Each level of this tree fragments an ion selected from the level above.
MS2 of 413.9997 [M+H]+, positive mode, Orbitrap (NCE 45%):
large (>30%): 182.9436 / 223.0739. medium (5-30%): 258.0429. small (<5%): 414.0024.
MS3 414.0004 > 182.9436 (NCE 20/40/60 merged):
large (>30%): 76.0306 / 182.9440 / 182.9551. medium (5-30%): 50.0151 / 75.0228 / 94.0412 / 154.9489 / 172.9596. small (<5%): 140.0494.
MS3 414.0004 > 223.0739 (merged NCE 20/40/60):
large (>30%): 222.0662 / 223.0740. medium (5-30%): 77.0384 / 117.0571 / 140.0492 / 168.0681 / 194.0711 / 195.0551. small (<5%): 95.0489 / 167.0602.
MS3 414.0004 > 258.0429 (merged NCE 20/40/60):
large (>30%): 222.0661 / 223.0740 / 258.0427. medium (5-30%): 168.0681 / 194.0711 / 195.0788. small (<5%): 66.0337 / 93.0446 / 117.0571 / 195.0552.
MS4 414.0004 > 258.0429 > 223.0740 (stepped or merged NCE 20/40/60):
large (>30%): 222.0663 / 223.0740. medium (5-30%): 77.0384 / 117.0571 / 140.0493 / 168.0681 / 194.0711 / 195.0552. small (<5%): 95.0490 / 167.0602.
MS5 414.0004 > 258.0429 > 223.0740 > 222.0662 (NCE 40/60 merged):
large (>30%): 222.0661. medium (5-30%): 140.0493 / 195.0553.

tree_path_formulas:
C19H14BrClN3O+ -(C12H10ClN3)-> C7H4BrO+
C19H14BrClN3O+ -(C6H5BrCl)-> C13H9N3O+
C19H14BrClN3O+ -(C6H5Br)-> C13H9ClN3O+ -(Cl)-> C13H9N3O+ -(H)-> C13H8N3O+
{"formula": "C19H13BrClN3O", "smiles": "Cc1c(C#N)c(N)c(C(=O)c2ccc(Br)cc2)n1-c1ccc(Cl)cc1"}
